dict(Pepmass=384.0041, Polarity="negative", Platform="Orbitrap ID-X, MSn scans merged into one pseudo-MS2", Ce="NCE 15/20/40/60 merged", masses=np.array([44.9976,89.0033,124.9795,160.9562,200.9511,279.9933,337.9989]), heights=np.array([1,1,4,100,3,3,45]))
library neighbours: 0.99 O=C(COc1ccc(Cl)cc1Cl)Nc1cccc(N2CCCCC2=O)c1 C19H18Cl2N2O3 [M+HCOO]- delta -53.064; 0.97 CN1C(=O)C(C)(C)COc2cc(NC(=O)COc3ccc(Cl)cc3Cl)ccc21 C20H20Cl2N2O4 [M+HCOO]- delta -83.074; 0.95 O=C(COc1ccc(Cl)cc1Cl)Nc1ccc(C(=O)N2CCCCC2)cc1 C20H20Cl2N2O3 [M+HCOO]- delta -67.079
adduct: [M+HCOO]-
neutral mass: 339.0065
candidate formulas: C15H11Cl2NO4 (-1.8 ppm), C13H3FN7O2P (-3.2 ppm), C15H6F4NO2P (-3.9 ppm), C14H8ClF2N3OS (+4.2 ppm), C7H16ClFN3O3PS2 (+4.6 ppm); 51 CHNOPSFCl formulas within 5 ppm
formula: C15H11Cl2NO4
name: N-(1,3-benzodioxol-5-yl)-2-(2,4-dichlorophenoxy)acetamide
smiles: O=C(COc1ccc(Cl)cc1Cl)Nc1ccc2c(c1)OCO2
